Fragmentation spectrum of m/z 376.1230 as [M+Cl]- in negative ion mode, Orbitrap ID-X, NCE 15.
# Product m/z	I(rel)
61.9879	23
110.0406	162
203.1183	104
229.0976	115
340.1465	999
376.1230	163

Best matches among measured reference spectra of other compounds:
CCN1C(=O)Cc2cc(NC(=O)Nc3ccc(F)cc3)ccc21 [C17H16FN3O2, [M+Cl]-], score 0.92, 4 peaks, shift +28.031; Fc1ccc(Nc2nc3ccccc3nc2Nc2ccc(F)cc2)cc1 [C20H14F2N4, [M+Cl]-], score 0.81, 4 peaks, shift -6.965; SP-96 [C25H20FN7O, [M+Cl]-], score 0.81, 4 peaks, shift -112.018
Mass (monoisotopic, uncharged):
341.1540
Formula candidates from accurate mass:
C19H20FN3O2 (-1.0 ppm), C21H24ClNO (-3.1 ppm), C14H23N5O3S (+4.2 ppm); 24 CHNOPSFCl formulas within 5 ppm
Identify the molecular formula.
C19H20FN3O2
Can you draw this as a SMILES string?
CCC(=O)N1CCc2ccc(NC(=O)Nc3ccccc3F)cc2C1
